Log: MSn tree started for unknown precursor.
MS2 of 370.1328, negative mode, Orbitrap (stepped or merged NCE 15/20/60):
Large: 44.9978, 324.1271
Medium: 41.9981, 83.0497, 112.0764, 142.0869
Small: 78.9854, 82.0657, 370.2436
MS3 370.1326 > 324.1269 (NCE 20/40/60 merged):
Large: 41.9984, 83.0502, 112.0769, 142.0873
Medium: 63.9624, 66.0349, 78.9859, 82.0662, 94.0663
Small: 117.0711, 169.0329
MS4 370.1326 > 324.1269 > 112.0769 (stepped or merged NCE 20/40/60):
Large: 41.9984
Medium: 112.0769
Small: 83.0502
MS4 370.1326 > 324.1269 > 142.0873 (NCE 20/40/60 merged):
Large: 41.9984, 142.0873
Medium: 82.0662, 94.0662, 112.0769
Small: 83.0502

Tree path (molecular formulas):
C17H24NO6S- -(CH2O2)-> C16H22NO4S- -(C10H12O3S)-> C6H10NO-
C17H24NO6S- -(CH2O2)-> C16H22NO4S- -(C9H10O2S)-> C7H12NO2-
{"adduct": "[M+HCOO]-", "formula": "C16H23NO4S", "smiles": "C(NC(=O)C1(C(C)C)COC1)c1ccc(C)c(S(C)(=O)=O)c1"}
